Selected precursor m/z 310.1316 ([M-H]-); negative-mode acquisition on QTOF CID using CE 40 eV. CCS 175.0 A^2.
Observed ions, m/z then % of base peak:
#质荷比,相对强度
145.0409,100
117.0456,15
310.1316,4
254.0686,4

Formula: C16H17N5O2
Fragments: 254.0686 C12H8N5O2-, 145.0409 C8H5N2O-, 117.0456 C7H5N2-
Smiles: c1(NC(=O)c2n[nH]c3ccccc3c2=O)ccnn1C(C)CC
